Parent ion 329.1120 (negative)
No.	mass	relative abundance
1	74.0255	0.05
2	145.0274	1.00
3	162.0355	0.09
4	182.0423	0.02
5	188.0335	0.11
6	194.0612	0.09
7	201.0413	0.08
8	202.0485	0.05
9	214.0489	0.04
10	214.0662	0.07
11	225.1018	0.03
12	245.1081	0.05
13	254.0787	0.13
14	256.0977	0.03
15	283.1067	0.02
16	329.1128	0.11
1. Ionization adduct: [M-H]-
2. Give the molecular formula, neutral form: C15H17F3N2O3
3. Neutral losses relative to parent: C2H5NO2 (glycine) to 254.0787
4. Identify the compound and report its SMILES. CC1(NCC(=O)O)CCN(C(=O)c2cccc(C(F)(F)F)c2)C1
5. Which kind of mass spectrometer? Bruker timsTOF Pro 2
6. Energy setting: 40 eV
7. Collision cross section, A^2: 174.4
